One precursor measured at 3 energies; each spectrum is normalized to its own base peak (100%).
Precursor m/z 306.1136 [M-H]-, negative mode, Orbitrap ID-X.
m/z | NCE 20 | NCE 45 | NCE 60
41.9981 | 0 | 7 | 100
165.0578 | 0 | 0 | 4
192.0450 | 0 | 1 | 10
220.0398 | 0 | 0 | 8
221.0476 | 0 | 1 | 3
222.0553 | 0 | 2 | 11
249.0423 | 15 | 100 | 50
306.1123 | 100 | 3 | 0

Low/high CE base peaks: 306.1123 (C19H16NO3-) / 41.9981 (CNO-).
Q: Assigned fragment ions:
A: 249.0423 C15H7NO3-; 222.0553 C14H8NO2-; 192.0450 C13H6NO-; 41.9981 CNO-
Q: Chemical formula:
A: C19H17NO3
Q: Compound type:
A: Benzenoids > Phenanthrenes and derivatives > Phenanthraquinones
Q: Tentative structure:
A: CC(C)(C)C(=O)Nc1ccc2c(c1)C(=O)C(=O)c1ccccc1-2
